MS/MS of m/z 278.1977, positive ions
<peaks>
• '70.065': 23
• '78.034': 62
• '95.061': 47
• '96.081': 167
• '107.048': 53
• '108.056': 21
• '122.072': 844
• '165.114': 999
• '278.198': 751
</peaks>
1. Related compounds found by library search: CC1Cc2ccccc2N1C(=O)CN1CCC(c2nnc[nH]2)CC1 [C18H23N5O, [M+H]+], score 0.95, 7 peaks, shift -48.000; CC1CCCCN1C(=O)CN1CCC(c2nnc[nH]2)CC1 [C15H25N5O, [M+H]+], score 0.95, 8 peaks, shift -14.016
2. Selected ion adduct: [M+H]+
3. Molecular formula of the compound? C14H23N5O
4. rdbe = 6
5. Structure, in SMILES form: O=C(CN1CCC(c2ncn[nH]2)CC1)N1CCCCC1
6. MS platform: Bruker timsTOF Pro 2
7. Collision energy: 20/40/60 eV combined
8. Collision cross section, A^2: 169.9
